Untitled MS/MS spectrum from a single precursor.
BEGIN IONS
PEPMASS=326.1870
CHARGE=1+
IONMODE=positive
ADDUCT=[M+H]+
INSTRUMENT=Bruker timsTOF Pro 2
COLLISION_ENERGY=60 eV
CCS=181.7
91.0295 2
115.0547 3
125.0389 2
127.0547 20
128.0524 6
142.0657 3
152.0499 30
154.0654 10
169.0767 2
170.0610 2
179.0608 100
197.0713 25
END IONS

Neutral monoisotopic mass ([M+H]+): 326.1870 - 1.0073 = 325.1797 Da
27 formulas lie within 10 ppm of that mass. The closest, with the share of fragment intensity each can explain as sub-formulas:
C10H25FN7O2P +1.8 ppm, 84%
C19H23N3O2 +2.1 ppm, 97%
C9H21F2N9O2 +3.4 ppm, 97%
Result: C19H23N3O2 (+2.1 ppm, RDBE 10). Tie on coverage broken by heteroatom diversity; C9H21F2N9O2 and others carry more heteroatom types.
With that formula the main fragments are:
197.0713 C12H9N2O+, loss of C7H15NO
179.0608 C12H7N2+, loss of C7H17NO2
154.0654 C11H8N+, loss of C8H16N2O2
152.0499 C11H6N+, loss of C8H18N2O2
Assign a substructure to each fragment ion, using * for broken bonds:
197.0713 *C(=O)Nc1cccnc1-c1ccccc1
154.0654 *c1cccnc1-c1ccccc1
152.0499 *c1cccnc1-c1ccccc1
Assigned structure CC1CN(C(=O)Nc2cccnc2-c2ccccc2)CC(C)(C)O1; molecular formula C19H23N3O2.
